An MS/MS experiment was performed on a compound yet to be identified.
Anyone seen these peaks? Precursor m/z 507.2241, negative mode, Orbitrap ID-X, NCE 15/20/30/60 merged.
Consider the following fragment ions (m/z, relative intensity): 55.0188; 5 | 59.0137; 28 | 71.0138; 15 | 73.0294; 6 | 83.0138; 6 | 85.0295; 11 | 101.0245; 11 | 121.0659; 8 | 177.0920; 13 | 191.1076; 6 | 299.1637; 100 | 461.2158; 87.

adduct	[M+HCOO]-
precursor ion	C26H35O10-
diagnostic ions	59.0137 = acetate or sugar cross-ring ion
formula	C25H34O8
groups	phenol; alcohol; glycoside; benzene ring
smiles	OCC1OC(OC(CCCCc2ccc(O)cc2)CCc2ccc(O)cc2)C(O)C(O)C1O
name	(2r,3r,4s,5s,6r)-2-[1,7-bis(4-hydroxyphenyl)heptan-3-yloxy]-6-(hydroxymethyl)oxane-3,4,5-triol
main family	Betulaceae
